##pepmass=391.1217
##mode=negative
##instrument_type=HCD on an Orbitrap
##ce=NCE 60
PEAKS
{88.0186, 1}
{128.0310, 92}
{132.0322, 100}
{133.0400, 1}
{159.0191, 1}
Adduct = [M+HCOO]-
Neutral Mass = 346.1241
Candidate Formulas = C17H16F2N4O2 (-1.8 ppm), C9H24Cl2N8S (+3.8 ppm), C11H21ClF2N4O4 (+4.5 ppm); 43 CHNOPSFCl formulas within 5 ppm
Formula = C17H16F2N4O2
Smiles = CN(C)Cc1noc2ccc(NC(=O)Nc3c(F)cccc3F)cc12
